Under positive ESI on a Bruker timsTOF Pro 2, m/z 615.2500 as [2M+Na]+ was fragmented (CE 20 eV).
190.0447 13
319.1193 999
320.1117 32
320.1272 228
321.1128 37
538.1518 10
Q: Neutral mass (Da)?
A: 296.1307
Q: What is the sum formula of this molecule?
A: C13H20N4O2S
Q: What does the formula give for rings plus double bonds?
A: 6
